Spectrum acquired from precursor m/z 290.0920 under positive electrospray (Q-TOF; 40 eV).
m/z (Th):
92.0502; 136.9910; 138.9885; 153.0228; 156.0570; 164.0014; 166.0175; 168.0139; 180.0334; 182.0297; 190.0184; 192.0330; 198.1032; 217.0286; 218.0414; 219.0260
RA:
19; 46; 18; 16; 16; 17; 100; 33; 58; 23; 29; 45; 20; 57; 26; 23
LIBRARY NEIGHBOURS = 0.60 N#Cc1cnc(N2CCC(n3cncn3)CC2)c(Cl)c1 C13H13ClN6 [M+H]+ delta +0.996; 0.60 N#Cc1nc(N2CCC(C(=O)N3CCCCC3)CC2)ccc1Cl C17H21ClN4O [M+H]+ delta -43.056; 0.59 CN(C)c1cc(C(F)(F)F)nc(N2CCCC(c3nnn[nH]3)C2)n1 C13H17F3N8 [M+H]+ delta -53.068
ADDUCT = [M+H]+
CANDIDATE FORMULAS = C12H12ClN7 (+1.6 ppm), C11H16ClN3O4 (+6.2 ppm), C9H18ClF2N3OS (+6.9 ppm), C11H13F2N3O4 (-9.3 ppm); 42 CHNOPSFCl formulas within 10 ppm
FORMULA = C12H12ClN7
FRAGMENTS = 180.0334 C8H7ClN3+; 166.0175 C7H5ClN3+; 136.9910 C6H2ClN2+
NAME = 5-chloro-6-[3-(1H-1,2,3,4-tetrazol-5-yl)piperidin-1-yl]pyridine-3-carbonitrile
SMILES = N#Cc1cnc(N2CCCC(c3nnn[nH]3)C2)c(Cl)c1
